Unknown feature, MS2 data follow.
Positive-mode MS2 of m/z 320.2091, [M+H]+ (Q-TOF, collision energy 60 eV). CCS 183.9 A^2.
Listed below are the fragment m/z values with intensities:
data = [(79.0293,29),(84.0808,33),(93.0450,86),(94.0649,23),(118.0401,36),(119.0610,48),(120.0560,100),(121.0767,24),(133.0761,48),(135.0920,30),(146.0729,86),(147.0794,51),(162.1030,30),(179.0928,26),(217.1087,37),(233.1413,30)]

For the [M+H]+ case the neutral comes to 320.2091 - 1.0073 = 319.2018 Da.
Exam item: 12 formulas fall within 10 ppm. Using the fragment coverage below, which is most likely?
C14H30N3O3P -2.1 ppm, 33%
C16H25N5O2 +3.1 ppm, 100%
C11H26ClN9 +5.8 ppm, 33%
C11H23F2N9 -8.2 ppm, 38%
C21H25N3 -9.5 ppm, 87%
The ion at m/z 217.1087 discriminates the candidates: C16H25N5O2 gives C11H13N4O+, while C21H25N3 offers no subformula.
Chosen: C16H25N5O2. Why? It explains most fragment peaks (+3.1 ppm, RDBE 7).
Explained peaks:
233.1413 C12H17N4O+, loss of C4H9NO
217.1087 C11H13N4O+, loss of C5H13NO
146.0729 C8H8N3+, loss of C8H18N2O2
135.0920 C8H11N2+, loss of C8H15N3O2
133.0761 C8H9N2+, loss of C8H17N3O2
120.0560 C6H6N3+, loss of C10H20N2O2
118.0401 C6H4N3+, loss of C10H22N2O2
93.0450 C5H5N2+, loss of C11H21N3O2
84.0808 C5H10N+, loss of C11H16N4O2
Correct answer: CCNC(=O)c1ccc(N2CC(=O)N(C(C)C)C(C)(C)C2)nn1 with formula C16H25N5O2
